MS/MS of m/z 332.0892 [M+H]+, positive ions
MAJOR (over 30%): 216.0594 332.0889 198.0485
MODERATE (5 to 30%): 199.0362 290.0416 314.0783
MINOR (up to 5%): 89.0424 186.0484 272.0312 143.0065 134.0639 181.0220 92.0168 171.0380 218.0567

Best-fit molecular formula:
C15H19ClFNO2S
What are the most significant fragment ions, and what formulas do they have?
314.0783 C15H18ClFNOS+, 290.0416 C12H14ClFNO2S+, 216.0594 C10H12ClFNO+, 198.0485 C10H10ClFN+, 89.0424 C4H9S+
Report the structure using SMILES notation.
C(SC(C)C)C(=O)NC1CCOC1c1ccc(Cl)c(F)c1
MS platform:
Bruker timsTOF Pro 2
Energy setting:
20 eV
Collision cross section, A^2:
176.6
